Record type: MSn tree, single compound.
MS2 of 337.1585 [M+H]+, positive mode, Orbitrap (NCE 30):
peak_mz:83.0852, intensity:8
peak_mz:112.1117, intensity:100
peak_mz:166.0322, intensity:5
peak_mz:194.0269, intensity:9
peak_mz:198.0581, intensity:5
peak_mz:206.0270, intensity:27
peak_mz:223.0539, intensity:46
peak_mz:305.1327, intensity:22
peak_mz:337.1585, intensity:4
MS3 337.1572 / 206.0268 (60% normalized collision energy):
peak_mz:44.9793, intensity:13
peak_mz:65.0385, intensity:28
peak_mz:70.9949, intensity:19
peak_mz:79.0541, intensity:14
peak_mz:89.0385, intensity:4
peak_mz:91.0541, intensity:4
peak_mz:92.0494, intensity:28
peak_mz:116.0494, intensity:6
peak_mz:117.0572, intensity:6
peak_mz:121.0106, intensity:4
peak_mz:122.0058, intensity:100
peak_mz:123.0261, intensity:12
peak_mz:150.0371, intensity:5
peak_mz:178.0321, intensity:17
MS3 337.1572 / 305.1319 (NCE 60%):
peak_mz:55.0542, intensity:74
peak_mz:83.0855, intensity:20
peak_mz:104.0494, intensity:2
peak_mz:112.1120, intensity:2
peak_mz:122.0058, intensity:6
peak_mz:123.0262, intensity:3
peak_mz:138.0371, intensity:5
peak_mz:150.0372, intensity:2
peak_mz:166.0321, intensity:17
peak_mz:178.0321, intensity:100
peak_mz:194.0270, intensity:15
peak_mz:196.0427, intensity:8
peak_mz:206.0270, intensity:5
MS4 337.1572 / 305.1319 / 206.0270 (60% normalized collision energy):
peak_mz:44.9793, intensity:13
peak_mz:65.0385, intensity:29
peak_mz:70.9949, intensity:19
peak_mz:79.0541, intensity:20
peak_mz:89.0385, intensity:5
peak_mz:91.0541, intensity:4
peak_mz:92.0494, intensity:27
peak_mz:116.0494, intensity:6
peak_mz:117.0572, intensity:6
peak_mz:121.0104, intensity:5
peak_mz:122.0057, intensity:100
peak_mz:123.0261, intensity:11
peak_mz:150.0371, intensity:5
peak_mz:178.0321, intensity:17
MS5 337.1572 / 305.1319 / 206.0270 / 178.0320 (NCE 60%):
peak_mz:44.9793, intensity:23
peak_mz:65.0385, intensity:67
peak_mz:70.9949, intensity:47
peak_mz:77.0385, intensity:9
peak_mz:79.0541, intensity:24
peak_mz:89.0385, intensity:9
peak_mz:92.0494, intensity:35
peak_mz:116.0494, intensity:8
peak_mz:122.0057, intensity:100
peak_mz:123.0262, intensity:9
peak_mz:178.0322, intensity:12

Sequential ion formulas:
C17H25N2O3S+, minus C7H17NO gives C10H8NO2S+
C17H25N2O3S+, minus CH4O gives C16H21N2O2S+, minus C6H13N gives C10H8NO2S+, minus CO gives C9H8NOS+
Elemental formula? C17H24N2O3S
Structure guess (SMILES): COC(=O)c1c(NC(=O)CNC2CCCCC2)sc2c1CCC2
